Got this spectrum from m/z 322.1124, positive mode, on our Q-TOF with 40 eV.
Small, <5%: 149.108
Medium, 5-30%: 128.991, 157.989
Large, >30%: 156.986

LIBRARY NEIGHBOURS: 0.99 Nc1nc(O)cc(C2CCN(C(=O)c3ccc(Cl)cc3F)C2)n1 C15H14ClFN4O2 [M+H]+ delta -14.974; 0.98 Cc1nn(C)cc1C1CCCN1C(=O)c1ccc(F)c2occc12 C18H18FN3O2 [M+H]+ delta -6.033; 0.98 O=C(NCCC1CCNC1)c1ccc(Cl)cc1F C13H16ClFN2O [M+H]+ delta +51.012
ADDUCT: [M+H]+
NEUTRAL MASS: 321.1044
FORMULA: C16H17ClFN3O
FRAGMENTS: 156.986 C7H3ClFO+, 128.991 C6H3ClF+
SMILES: Cc1n[nH]c(C)c1C1CCCN1C(=O)c1ccc(F)cc1Cl
